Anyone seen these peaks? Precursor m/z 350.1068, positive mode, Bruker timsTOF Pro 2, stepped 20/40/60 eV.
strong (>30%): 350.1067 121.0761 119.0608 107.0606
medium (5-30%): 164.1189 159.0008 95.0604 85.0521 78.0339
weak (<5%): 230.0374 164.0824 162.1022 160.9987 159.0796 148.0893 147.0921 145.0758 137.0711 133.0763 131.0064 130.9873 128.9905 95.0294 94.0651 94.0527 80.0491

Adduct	[M+H]+
Formula	C17H17ClFN3O2
Smiles	O=C(COc1ccc(F)cc1Cl)N1CCN(c2ccccn2)CC1
Name	2-(2-chloro-4-fluorophenoxy)-1-[4-(pyridin-2-yl)piperazin-1-yl]ethan-1-one
